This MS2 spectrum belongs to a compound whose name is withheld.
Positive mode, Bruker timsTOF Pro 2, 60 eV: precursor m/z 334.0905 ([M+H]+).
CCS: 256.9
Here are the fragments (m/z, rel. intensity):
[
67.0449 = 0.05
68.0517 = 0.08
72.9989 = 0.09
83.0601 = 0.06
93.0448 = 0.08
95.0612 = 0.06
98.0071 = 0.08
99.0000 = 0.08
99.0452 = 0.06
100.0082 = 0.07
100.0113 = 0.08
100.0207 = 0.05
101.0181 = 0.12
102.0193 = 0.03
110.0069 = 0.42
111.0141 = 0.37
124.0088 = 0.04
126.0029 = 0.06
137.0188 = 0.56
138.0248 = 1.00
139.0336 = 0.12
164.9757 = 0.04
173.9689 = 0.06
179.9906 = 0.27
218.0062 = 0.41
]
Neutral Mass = 333.0817
Precursor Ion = C12H20N3O4S2+
Fragments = 218.0062 C6H8N3O2S2+; 139.0336 C6H7N2S+; 138.0248 C6H6N2S+; 101.0181 C3H5N2S+; 72.9989 C2H3NS+
Formula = C12H19N3O4S2
Rdbe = 5
Groups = amide, methoxy, sulfonamide, thiazole
Smiles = COC1CC1C(=O)Nc1ncc(S(=O)(=O)NC(C)(C)C)s1
